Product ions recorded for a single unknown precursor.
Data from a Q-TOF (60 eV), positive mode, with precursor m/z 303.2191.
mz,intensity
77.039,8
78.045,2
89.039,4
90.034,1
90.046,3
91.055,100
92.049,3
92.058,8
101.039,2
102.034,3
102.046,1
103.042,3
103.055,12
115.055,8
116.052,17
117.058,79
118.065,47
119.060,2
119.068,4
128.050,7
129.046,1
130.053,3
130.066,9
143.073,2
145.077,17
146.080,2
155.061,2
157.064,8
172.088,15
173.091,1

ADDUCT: [M+H]+
FORMULA: C17H26N4O
NAME: (2-ethyl-2-methoxybutyl)({1-[4-(1H-1,2,4-triazol-1-yl)phenyl]ethyl})amine
SMILES: c1(C(C)NCC(CC)(CC)OC)ccc(-n2cncn2)cc1
